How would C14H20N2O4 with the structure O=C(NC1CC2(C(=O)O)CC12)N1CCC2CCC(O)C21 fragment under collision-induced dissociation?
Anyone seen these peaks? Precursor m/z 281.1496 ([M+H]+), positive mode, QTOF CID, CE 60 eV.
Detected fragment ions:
{"data": [[77.039, 100], [91.055, 72], [81.070, 55], [79.054, 44], [93.070, 42], [110.096, 39], [82.065, 35], [83.049, 29], [109.065, 20], [108.081, 19], [126.091, 13], [68.049, 11], [111.044, 11], [107.049, 9], [80.050, 9], [93.034, 6], [93.058, 6], [67.055, 5], [136.075, 4], [65.038, 4]]}
Collision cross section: 164.3
